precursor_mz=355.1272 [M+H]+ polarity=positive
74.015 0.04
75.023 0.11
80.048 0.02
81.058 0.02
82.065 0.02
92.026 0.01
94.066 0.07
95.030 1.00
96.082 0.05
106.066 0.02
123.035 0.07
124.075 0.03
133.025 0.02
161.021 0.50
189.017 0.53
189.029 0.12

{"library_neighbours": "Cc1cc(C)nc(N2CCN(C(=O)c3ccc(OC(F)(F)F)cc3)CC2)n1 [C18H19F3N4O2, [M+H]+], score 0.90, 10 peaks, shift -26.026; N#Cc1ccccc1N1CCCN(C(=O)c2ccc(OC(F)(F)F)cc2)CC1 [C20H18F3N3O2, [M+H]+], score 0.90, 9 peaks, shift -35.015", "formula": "C17H17F3N2O3", "fragments": "189.017 C8H4F3O2+, 161.021 C7H4F3O+, 96.082 C6H10N+, 94.066 C6H8N+, 75.023 C6H3+", "smiles": "Cn1cccc1C1COCCN1C(=O)c1cccc(OC(F)(F)F)c1", "instrument": "Bruker timsTOF Pro 2", "collision_energy": "60 eV", "ccs": "178.1"}
